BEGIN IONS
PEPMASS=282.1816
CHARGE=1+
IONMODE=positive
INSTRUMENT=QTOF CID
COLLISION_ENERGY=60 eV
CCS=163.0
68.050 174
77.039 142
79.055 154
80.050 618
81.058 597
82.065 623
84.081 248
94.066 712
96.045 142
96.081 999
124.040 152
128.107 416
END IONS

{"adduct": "[M+H]+", "formula": "C14H23N3O3", "smiles": "COC1CC(CN(C)C(=O)Cc2cc(C)on2)N(C)C1"}
